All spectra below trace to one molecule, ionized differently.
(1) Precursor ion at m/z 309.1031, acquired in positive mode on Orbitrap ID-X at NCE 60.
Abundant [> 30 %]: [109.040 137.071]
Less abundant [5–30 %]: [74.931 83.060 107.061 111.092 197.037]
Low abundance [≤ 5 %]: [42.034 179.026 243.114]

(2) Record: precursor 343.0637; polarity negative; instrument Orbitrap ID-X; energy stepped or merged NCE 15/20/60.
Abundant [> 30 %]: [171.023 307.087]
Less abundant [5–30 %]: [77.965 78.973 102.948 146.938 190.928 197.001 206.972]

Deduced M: 308.0958 from 309.1031 as [M+H]+, 308.0943 from 343.0637 as [M+Cl]-.
Composition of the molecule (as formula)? C13H16N4O3S. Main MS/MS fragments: from the [M+Cl]- precursor, 307.087 C13H15N4O3S-, 78.973 HNO2S-, 77.965 NO2S-. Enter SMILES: CCn1ncc(C(=O)Nc2ccc(S(N)(=O)=O)cc2)c1C.
